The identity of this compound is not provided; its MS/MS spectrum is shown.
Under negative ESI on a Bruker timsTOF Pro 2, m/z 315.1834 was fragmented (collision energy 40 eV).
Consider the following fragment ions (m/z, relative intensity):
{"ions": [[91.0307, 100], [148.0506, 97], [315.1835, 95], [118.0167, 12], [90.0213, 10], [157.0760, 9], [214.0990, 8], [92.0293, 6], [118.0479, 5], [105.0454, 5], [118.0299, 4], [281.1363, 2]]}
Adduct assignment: [M-H]-. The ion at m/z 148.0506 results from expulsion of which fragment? C10H17NO. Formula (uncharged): C17H24N4O2. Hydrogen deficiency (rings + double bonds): 8. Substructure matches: amide; methoxy; tertiary amine; nitrile; pyrrolidine. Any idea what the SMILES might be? COC1CCN(C2CCCC2N(C)C(=O)c2ccc(C#N)[nH]2)C1.
